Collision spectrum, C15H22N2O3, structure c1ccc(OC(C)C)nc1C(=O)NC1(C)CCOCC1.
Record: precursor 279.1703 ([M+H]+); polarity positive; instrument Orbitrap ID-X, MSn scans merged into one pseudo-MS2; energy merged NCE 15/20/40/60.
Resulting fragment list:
41.039, 0.08 (C3H5+); 43.018, 0.02 (C2H3O+); 56.049, 0.11 (C3H6N+); 66.034, 0.18 (C4H4N+); 69.070, 0.03 (C5H9+); 81.070, 0.04 (C6H9+); 94.029, 0.37 (C5H4NO+); 99.080, 0.04 (C6H11O+)
112.039, 0.64 (C5H6NO2+); 122.024, 0.14 (C6H4NO2+); 139.050, 1.00 (C6H7N2O2+); 140.034, 0.75; 181.097, 0.29 (C9H13N2O2+); 237.123, 0.11 (C12H17N2O3+); 279.170, 0.17 (C15H23N2O3+)
